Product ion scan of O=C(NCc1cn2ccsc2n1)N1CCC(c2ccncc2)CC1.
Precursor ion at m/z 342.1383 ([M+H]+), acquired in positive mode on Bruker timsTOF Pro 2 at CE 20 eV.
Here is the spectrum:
137.017; 25 / 163.124; 48 / 180.024; 100 / 182.020; 5 / 342.138; 19
Ion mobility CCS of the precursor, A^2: 186.4
